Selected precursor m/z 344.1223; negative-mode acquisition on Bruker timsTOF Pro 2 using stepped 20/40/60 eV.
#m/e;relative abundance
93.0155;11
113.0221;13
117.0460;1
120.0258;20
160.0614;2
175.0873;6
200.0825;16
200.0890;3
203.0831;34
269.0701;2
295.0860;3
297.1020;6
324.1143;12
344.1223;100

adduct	[M-H]-
formula	C18H17F2N3O2
fragments	324.1143 C18H15FN3O2-; 297.1020 C17H14FN2O2-; 295.0860 C17H12FN2O2-; 203.0831 C11H11N2O2-; 200.0825 C11H10N3O-; 175.0873 C10H11N2O-; 120.0258 C7H3FN-; 113.0221 C6H3F2-
neutral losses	FH (hydrogen fluoride) to 324.1143
groups	amide, lactam, aniline nitrogen, benzene ring, aryl fluoride
name	N-[(2,5-difluorophenyl)methyl]-1-methyl-4-oxo-2,3,4,5-tetrahydro-1H-1,5-benzodiazepine-7-carboxamide
smiles	CN1CCC(=O)Nc2cc(C(=O)NCc3cc(F)ccc3F)ccc21
